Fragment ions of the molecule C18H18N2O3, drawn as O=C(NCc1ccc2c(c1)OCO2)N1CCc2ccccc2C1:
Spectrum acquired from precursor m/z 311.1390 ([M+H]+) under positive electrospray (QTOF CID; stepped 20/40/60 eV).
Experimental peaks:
mz,intensity,formula
311.139,6,C18H19N2O3+
189.103,5,C11H13N2O+
160.076,67,C10H10NO+
142.066,20,C10H8N+
135.045,100,C8H7O2+
134.097,4,C9H12N+
117.068,5,C9H9+
115.055,6,C9H7+
105.034,7,C7H5O+
79.055,5,C6H7+
77.039,15,C6H5+
CCS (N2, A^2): 175.4
